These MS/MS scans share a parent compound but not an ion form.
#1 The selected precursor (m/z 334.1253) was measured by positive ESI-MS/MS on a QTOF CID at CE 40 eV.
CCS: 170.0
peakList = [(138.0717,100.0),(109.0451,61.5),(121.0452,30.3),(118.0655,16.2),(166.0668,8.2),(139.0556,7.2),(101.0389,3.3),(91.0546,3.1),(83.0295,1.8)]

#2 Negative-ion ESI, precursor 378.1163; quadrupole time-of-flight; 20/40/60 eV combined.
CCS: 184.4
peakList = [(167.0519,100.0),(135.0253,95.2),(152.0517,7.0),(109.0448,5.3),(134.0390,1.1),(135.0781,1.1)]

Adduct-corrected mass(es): 333.1180 from 334.1253 as [M+H]+; 333.1181 from 378.1163 as [M+HCOO]-.
FORMULA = C18H17F2NO3
FRAGMENTS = from the [M+H]+ precursor, 166.0668 C9H9FNO+; 138.0717 C8H9FN+; 121.0452 C8H6F+; 118.0655 C8H8N+; 109.0451 C7H6F+
SMILES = COC(=O)C(CNC(=O)Cc1cccc(F)c1)c1ccc(F)cc1
